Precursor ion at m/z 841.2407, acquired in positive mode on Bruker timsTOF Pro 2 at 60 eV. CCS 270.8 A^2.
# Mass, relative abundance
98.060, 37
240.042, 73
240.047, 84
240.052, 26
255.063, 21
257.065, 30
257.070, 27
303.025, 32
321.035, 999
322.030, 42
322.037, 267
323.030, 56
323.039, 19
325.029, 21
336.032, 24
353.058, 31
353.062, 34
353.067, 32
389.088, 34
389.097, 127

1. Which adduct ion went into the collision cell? [2M+H]+
2. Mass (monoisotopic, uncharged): 420.1155
3. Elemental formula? C20H21FN2O5S
4. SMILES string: COC(=O)c1cc(NC(=O)c2cccc(S(=O)(=O)NC3CCCC3)c2)ccc1F
